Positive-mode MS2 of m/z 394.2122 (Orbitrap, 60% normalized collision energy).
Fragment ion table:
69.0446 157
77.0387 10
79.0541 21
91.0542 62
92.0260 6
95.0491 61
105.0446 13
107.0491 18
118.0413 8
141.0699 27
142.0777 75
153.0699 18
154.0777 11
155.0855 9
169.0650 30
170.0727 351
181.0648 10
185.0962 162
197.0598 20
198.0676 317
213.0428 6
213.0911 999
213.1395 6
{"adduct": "[M+H]+", "formula": "C23H27N3O3", "smiles": "COc1ccccc1Oc1ccc(CNC2CC(Cn3ccnc3)CC2O)cc1"}
